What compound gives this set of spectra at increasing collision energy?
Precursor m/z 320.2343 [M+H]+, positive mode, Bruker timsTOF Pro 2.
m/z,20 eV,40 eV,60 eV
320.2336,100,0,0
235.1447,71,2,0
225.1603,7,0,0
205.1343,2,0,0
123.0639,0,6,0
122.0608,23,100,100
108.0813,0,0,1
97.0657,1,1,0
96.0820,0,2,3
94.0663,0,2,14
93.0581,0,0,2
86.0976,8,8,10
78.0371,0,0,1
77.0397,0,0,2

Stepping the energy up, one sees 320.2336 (C18H30N3O2+) lose its lead to 122.0608 (C7H8NO+).
Predicted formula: C18H29N3O2
Annotated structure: Cc1ccc(C(=O)NCC2(N3CCCCC3)CCOCC2)n1C
Chemical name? 1,5-dimethyl-N-{[4-(piperidin-1-yl)oxan-4-yl]methyl}-1H-pyrrole-2-carboxamide
